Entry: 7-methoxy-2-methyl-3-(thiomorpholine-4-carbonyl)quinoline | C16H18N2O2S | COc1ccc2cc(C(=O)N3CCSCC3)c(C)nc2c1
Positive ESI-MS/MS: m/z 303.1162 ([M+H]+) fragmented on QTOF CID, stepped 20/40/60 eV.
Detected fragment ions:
**S, over 30%** 172.077,200.071,303.118
**M, 5 to 30%** 129.058,145.066,157.053,202.087
**W, up to 5%** 102.048,115.055,131.074,141.058,159.069
CCS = 173.1
